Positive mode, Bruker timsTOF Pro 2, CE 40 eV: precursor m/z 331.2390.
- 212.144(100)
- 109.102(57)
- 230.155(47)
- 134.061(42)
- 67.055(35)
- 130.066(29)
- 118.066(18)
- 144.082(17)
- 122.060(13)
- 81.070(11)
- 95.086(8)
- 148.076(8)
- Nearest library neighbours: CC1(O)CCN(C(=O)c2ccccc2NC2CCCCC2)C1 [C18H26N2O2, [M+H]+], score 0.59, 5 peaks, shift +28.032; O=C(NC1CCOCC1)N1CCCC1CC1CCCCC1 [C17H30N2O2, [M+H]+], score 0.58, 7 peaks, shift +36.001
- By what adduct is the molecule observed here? [M+H]+
- What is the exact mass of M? 330.2307
- Predicted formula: C20H30N2O2
- Which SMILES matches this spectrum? O=C(c1ccccc1NCCCC1CCCC1)N1CCCC(O)C1
